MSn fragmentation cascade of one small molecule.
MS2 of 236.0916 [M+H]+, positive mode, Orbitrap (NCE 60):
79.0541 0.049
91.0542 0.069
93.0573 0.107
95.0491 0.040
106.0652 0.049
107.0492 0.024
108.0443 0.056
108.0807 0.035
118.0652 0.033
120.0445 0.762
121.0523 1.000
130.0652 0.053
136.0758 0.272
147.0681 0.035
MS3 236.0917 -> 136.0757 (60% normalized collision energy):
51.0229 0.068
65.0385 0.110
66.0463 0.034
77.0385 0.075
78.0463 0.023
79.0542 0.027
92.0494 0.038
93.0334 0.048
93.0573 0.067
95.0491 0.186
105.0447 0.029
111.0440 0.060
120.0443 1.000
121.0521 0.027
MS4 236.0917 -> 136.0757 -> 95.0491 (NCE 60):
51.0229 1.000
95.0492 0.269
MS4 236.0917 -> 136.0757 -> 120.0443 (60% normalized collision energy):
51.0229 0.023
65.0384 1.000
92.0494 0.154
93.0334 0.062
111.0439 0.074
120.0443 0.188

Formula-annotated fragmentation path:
C12H14NO4+ -(C4H4O3)-> C8H10NO+ -(C2H3N)-> C6H7O+
C12H14NO4+ -(C4H4O3)-> C8H10NO+ -(CH4)-> C7H6NO+
1. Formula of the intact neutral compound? C12H13NO4
2. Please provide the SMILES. COc1ccccc1N1CC(C(=O)O)CC1=O
